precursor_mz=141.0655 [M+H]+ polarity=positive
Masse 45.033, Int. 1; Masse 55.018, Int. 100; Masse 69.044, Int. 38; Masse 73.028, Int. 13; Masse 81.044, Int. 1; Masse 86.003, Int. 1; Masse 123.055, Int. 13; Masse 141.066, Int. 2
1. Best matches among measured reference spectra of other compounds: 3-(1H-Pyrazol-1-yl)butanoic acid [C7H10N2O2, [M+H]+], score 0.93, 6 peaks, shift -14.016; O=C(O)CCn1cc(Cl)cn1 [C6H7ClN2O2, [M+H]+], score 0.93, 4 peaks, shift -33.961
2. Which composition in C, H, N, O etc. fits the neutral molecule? C6H8N2O2
3. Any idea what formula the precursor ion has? C6H9N2O2+
4. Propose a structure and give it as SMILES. O=C(O)CCn1cccn1
5. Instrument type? Orbitrap ID-X
6. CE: 30% (normalized)
